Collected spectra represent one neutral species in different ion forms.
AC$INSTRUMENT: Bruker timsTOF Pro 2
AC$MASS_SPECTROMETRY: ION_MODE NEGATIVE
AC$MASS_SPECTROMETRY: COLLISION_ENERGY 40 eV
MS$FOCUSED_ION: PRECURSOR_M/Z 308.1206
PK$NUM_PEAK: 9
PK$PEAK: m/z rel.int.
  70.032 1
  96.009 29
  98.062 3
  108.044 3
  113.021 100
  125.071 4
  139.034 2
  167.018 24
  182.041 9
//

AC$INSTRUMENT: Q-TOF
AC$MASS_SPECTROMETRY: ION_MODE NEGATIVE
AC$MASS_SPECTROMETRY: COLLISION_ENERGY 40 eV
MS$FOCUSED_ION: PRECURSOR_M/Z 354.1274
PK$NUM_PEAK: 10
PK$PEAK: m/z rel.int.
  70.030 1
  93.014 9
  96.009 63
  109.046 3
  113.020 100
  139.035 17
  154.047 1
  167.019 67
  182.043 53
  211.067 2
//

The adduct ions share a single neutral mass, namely 309.1279 from 308.1206 as [M-H]-; 309.1292 from 354.1274 as [M+HCOO]-.
1. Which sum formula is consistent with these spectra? C15H17F2N3O2
2. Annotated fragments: from the [M-H]- precursor, 167.018 C8H3F2NO-; 125.071 C6H9N2O-; 113.021 C6H3F2-
3. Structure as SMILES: CCc1cc(CNC(=O)NC(C)c2ccc(F)c(F)c2)on1
